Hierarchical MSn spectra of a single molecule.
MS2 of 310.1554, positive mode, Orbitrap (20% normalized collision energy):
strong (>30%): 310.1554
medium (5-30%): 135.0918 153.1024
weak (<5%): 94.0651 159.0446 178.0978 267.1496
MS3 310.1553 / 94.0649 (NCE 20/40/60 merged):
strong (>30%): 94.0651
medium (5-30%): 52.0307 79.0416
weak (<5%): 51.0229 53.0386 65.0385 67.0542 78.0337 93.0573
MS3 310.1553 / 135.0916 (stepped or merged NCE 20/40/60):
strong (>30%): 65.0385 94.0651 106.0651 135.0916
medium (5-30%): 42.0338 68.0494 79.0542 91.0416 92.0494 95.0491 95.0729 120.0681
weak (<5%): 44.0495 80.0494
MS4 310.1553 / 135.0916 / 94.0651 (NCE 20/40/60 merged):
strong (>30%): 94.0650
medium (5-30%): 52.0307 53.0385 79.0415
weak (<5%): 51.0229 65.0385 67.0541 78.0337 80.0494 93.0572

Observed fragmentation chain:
C18H20N3O2+, minus C12H12N2O2 gives C6H8N+
C18H20N3O2+, minus C10H9NO2 gives C8H11N2+, minus C2H3N gives C6H8N+
Adduct: [M+H]+
Formula: C18H19N3O2
Smiles: Cc1c(C(=O)NCc2cccc(N(C)C)n2)oc2ccccc12
